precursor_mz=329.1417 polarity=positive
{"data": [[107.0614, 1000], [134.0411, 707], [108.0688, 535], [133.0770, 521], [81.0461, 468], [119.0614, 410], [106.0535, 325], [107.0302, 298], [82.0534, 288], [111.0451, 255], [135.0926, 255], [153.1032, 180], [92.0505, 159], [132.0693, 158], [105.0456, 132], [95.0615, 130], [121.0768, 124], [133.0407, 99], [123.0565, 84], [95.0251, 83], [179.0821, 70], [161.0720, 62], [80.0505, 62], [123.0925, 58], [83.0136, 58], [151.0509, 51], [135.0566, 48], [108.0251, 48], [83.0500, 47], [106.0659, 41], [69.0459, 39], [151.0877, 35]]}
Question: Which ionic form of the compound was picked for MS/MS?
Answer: [M+H]+
Question: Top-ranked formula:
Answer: C17H17FN4O2
Question: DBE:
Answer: 11
Question: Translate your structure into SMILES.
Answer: N#Cc1ccc(CNC(=O)C2CCCOC2c2ncc[nH]2)cc1F
Question: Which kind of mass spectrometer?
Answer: Bruker timsTOF Pro 2
Question: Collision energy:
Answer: 60 eV
Question: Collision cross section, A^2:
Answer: 180.2
